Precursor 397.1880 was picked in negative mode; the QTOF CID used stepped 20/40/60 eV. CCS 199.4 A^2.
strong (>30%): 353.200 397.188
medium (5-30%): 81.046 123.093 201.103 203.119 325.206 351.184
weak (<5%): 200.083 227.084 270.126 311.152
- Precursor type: [M-H]-
- What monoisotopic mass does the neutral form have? 398.1954
- Losses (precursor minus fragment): CO2 (carbon dioxide) to 353.200; CH2O2 (formic acid (or H2O + CO)) to 351.184
- Which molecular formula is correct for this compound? C21H26N4O4
- Anyone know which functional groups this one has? carboxylic acid, amide, benzene ring, piperidine, pyrazole
- Any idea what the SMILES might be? c1c(NC(=O)c2cn(C(C)C)nc2C)cccc1C(=O)N1CCCCC1C(=O)O
